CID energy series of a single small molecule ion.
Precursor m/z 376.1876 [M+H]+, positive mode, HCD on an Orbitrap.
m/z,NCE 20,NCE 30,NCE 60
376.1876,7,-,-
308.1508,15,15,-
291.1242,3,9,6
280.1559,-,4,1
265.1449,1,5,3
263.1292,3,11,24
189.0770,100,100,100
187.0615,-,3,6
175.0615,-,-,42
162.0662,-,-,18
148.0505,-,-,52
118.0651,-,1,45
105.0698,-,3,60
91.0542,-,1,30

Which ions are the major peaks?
308.1508 C17H18N5O+; 189.0770 C9H9N4O+; 175.0615 C8H7N4O+; 118.0651 C8H8N+; 105.0698 C8H9+; 91.0542 C7H7+
Formula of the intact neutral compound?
C20H21N7O
Connectivity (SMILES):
Cn1cc(-c2nn(C)cc2C(=O)NCc2cccc(Cn3cccn3)c2)cn1
